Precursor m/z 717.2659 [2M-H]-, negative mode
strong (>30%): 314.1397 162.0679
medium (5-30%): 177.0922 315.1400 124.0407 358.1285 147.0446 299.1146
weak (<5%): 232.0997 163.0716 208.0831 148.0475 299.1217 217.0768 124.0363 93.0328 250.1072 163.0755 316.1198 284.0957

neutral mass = 359.1369
formula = C19H21NO6
fragments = 358.1285 C19H20NO6-; 314.1397 C18H20NO4-; 177.0922 C11H13O2-; 162.0679 C10H10O2-; 124.0407 C6H6NO2-
smiles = O(C)c1cc2c(cc1OC)CCN(C(=O)c1ccoc1C)C2CC(=O)O
name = 2-[6,7-dimethoxy-2-(2-methylfuran-3-carbonyl)-1,2,3,4-tetrahydroisoquinolin-1-yl]acetic acid
instrument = Bruker timsTOF Pro 2
collision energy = 60 eV
ccs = 260.9
